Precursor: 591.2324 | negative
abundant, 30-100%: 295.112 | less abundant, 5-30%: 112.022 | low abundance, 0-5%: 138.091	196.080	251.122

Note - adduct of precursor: [2M-H]-
Which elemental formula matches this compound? C14H20N2O3S
How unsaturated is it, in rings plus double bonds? 6
Key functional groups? carboxylic acid, amide, piperidine, thiazole
Inferred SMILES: C1C(CCC(=O)O)CCCN1C(=O)c1cnc(CC)s1
Identified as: 3-[1-(2-ethyl-1,3-thiazole-5-carbonyl)piperidin-3-yl]propanoic acid
Which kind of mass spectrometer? Bruker timsTOF Pro 2
CE: stepped 20/40/60 eV
Collision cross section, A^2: 231.6
